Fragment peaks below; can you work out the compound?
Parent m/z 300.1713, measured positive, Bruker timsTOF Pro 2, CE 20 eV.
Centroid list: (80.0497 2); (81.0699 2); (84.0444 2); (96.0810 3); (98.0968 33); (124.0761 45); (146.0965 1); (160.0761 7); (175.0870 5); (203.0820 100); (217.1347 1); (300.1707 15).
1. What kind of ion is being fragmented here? [M+H]+
2. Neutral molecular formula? C17H21N3O2
3. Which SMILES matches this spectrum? C=CCN(CC=C)C(=O)NC1CCN(c2ccccc2)C1=O
